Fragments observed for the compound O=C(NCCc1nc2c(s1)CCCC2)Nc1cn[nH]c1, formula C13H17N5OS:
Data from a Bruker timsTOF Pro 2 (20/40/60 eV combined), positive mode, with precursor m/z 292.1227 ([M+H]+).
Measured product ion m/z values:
High: m/z 209.075 [C10H13N2OS+]; 183.096 [C9H15N2S+]; 166.069 [C9H12NS+]
Mid: m/z 292.123 [C13H18N5OS+]; 154.069 [C8H12NS+]; 153.062 [C8H11NS+]; 138.038 [C7H8NS+]; 79.056
Low: m/z 126.038 [C6H8NS+]; 125.030 [C6H7NS+]; 113.043; 110.036 [C4H4N3O+]; 77.040
